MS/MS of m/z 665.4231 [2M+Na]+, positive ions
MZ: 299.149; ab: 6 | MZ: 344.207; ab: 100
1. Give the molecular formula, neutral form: C16H27N5O2
2. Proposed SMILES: Cc1c(C(=O)N2CCCC(NC(=O)N(C)C)C2)cnn1C(C)C
3. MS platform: Bruker timsTOF Pro 2
4. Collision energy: stepped 20/40/60 eV
5. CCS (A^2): 259.9
